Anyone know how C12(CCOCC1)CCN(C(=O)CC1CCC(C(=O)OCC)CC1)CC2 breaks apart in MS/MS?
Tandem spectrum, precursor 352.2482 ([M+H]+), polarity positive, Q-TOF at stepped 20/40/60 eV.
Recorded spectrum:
strong (>30%): 156.1388 [C9H18NO+] 278.2121 [C17H28NO2+] 352.2491 [C20H34NO4+]
medium (5-30%): 79.0543 [C6H7+] 81.0700 [C6H9+] 93.0703 [C7H9+] 95.0860 [C7H11+] 110.0970 [C7H12N+] 140.1077 [C8H14NO+] 152.1077 [C9H14NO+] 182.1184 [C10H16NO2+] 306.2066 [C18H28NO3+]
CCS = 193.3
